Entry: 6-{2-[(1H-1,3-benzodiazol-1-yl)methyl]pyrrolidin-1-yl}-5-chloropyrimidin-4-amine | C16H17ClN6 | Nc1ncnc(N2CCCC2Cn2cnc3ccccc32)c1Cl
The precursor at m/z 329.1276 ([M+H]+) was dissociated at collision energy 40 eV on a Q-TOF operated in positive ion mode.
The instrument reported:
+++ (30-100%): 211.075 [C9H12ClN4+]
++ (5-30%): 157.028 [C5H6ClN4+], 183.044 [C7H8ClN4+], 184.064 [C8H11ClN3+]
+ (0-5%): 169.028 [C6H6ClN4+]
Collision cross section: 168.8
